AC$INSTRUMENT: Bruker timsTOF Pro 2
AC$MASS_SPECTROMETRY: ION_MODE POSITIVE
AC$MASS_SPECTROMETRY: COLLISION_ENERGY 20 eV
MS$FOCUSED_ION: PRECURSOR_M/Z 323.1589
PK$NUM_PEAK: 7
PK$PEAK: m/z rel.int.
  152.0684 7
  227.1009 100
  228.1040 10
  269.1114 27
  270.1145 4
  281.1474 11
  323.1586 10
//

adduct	[M+H]+
neutral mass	322.1504
fragments	281.1474 C12H20F3N2O2+, 269.1114 C10H16F3N2O3+, 227.1009 C8H14F3N2O2+, 152.0684 C6H9F3N+
neutral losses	C2H2O (ketene) to 281.1474
formula	C14H21F3N2O3
rdbe	4
groups	amide, piperidine, trifluoromethyl
smiles	CC(=O)N1CC(NC(=O)COCC2CC2)CCC1C(F)(F)F
